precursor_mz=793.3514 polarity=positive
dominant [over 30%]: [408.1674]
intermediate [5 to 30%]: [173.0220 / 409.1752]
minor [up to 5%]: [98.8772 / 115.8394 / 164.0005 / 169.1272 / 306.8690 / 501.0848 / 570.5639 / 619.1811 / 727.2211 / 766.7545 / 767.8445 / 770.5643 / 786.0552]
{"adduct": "[2M+Na]+", "formula": "C21H24FN3O3", "instrument": "Bruker timsTOF Pro 2", "collision_energy": "60 eV", "ccs": "274.6"}
